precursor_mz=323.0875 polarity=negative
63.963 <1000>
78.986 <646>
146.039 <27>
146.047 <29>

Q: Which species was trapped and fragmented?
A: [M-H]-
Q: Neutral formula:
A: C15H17FN2O3S
Q: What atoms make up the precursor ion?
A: C15H16FN2O3S-
Q: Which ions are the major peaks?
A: 78.986 CH3O2S-, 63.963 O2S-
Q: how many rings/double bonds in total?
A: 8
Q: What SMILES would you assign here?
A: CC(C)(CNC(=O)c1cnc2ccc(F)cc2c1)S(C)(=O)=O
Q: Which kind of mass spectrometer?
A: Bruker timsTOF Pro 2
Q: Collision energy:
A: 60 eV
Q: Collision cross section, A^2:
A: 175.5
